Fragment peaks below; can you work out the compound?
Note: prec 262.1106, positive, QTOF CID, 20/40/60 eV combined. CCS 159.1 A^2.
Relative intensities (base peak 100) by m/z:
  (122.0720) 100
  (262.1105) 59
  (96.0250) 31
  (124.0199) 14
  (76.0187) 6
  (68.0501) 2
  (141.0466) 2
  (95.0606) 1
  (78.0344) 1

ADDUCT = [M+H]+
FORMULA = C12H12FN5O
SMILES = O=C(NC1CCCn2ncnc21)c1cncc(F)c1
